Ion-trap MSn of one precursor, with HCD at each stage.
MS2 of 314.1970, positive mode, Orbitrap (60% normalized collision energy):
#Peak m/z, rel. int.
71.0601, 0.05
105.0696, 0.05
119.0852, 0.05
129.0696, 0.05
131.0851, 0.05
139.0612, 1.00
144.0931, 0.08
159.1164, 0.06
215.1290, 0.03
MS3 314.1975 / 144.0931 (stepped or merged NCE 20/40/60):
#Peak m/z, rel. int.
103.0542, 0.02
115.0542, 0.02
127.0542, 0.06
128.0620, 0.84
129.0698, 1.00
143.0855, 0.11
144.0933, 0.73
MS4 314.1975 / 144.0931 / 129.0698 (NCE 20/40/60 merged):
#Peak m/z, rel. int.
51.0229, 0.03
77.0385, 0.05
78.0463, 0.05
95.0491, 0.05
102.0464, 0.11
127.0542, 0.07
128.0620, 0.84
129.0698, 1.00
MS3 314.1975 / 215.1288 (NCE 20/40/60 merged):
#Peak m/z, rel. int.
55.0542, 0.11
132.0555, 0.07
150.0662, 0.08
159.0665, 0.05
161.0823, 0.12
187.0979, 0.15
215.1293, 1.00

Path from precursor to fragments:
C17H24N5O+, minus C6H12N5O gives C11H12+, minus CH3 gives C10H9+
1. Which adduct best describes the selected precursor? [M+H]+
2. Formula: C17H23N5O
3. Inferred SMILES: Cc1ccc(C2CCN(C(=O)Nc3nc(C)n(C)n3)C2)c(C)c1
